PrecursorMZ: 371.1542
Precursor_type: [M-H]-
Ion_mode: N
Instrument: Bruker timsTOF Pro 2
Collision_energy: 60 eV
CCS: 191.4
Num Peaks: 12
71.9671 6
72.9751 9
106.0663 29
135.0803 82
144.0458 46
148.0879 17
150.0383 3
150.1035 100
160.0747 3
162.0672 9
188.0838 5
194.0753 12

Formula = C19H24N4O2S
Smiles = Cc1cccc(NC(=O)CSCC(=O)Nc2c3c(nn2C)CCCC3)c1
Name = N-(2-methyl-4,5,6,7-tetrahydro-2H-indazol-3-yl)-2-({[(3-methylphenyl)carbamoyl]methyl}sulfanyl)acetamide
